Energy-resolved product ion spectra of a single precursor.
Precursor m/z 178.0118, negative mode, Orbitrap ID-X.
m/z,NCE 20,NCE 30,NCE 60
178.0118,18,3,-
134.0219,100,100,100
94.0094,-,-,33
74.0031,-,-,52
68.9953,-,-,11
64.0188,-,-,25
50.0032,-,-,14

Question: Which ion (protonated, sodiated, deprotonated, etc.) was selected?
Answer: [M-H]-
Question: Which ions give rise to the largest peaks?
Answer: 134.0219 C5H3F3N-, 94.0094 C5HFN-, 74.0031 C5N-, 68.9953 CF3-, 64.0188 C4H2N-
Question: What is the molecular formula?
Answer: C6H4F3NO2
Question: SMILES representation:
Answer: O=C(O)c1c[nH]c(C(F)(F)F)c1
Question: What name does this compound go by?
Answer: 5-(trifluoromethyl)-1H-pyrrole-3-carboxylic acid
